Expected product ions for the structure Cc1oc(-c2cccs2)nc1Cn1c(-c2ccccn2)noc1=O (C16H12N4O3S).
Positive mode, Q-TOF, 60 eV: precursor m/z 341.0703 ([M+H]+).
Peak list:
110.006 100
178.033 6
112.002 5
